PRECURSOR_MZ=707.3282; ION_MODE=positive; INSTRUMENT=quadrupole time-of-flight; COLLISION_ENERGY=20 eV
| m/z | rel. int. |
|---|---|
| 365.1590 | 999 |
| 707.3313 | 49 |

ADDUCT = [2M+Na]+
FORMULA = C18H22N4O3
